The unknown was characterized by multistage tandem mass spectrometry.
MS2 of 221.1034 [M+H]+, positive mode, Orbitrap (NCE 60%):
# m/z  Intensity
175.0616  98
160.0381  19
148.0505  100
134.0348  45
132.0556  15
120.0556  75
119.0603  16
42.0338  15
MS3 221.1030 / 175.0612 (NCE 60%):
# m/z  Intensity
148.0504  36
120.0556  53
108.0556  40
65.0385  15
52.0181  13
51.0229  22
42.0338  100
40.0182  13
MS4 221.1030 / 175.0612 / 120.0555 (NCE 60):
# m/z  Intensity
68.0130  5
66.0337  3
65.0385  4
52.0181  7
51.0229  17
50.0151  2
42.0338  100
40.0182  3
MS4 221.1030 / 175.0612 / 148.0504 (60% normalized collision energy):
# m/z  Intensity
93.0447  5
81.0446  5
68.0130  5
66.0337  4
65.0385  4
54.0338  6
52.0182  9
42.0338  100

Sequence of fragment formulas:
C10H13N4O2+, minus C2H6O gives C8H7N4O+, minus C2HNO gives C6H6N3+
C10H13N4O2+, minus C2H6O gives C8H7N4O+, minus CHN gives C7H6N3O+
1. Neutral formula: C10H12N4O2
2. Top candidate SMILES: CCn1cc(C(=O)O)c(-c2cnn(C)c2)n1
